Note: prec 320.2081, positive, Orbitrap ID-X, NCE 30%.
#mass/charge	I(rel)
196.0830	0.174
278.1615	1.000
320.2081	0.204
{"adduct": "[M+H]+", "formula": "C16H25N5O2", "fragments": "278.1615 C13H20N5O2+, 196.0830 C7H10N5O2+", "neutral_losses": "C3H6 (propene) to 278.1615", "smiles": "CC(C)n1c(NC2CCCCC2)nc2c1c(=O)n(C)c(=O)n2C"}
